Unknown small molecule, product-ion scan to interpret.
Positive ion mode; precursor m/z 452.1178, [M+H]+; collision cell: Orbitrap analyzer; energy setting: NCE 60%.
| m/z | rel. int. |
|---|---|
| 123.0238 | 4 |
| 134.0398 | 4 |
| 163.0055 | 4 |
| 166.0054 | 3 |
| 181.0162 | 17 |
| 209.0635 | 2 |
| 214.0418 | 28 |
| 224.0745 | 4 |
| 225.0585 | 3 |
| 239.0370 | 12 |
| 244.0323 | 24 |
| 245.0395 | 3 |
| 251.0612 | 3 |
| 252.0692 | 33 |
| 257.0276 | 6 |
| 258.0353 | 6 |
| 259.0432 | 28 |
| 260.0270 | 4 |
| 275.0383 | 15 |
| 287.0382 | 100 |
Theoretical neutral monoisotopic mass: 451.1099. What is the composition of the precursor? C24H20ClFN3O3+. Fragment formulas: 287.0382 C15H9ClFN2O+; 275.0383 C14H9ClFN2O+; 259.0432 C14H9ClFN2+; 257.0276 C14H7ClFN2+; 239.0370 C14H8ClN2+; 224.0745 C14H9FN2+; 181.0162 C8H6ClN2O+; 163.0055 C8H4ClN2+. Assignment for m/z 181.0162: C8H6ClN2O+. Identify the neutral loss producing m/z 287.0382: C9H11NO2. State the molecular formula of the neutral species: C24H19ClFN3O3. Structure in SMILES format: c1ccc(OCC)c(NC(=O)Cn2c(=O)nc(-c3ccccc3F)c3cc(Cl)ccc32)c1.
